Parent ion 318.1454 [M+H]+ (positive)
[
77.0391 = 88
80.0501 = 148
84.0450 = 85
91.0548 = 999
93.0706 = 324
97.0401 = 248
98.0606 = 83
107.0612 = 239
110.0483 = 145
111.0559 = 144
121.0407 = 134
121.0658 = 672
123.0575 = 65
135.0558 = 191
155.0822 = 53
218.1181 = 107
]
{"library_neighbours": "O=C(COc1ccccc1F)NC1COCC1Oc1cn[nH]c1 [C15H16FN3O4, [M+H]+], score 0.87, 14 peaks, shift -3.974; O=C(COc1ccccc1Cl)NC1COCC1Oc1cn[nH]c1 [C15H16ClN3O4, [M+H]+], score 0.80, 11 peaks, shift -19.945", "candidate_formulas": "C16H19N3O4 (+1.8 ppm), C10H20N7O3P (+5.0 ppm), C14H18F3N3O2 (+9.5 ppm); 41 CHNOPSFCl formulas within 10 ppm", "formula": "C16H19N3O4", "precursor_ion": "C16H20N3O4+", "smiles": "Cc1ccc(OCC(=O)NC2COCC2Oc2cn[nH]c2)cc1", "instrument": "Bruker timsTOF Pro 2", "collision_energy": "40 eV", "ccs": "171.2"}
